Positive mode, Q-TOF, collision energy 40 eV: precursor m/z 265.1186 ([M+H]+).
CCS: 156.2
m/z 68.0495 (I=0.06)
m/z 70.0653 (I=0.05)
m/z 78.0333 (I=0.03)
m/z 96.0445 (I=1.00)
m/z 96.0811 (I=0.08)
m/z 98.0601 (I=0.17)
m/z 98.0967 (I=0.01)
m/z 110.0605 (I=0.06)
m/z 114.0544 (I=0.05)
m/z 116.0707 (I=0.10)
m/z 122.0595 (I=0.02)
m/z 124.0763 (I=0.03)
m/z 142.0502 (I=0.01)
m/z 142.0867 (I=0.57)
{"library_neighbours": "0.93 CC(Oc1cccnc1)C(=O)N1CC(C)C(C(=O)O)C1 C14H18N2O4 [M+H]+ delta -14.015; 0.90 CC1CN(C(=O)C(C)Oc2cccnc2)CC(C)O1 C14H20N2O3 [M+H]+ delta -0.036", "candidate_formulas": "C13H16N2O4 (+1.2 ppm), C13H19ClF2O (+7.9 ppm), C13H16F4O (-9.1 ppm); 17 CHNOPSFCl formulas within 10 ppm", "formula": "C13H16N2O4", "fragments": "142.0867 C7H12NO2+, 116.0707 C5H10NO2+, 114.0544 C5H8NO2+, 110.0605 C6H8NO+, 98.0601 C5H8NO+, 96.0811 C6H10N+, 96.0445 C5H6NO+, 68.0495 C4H6N+", "rdbe": "7", "smiles": "O(c1cccnc1)C(C)C(=O)N1CCC(C(=O)O)C1"}
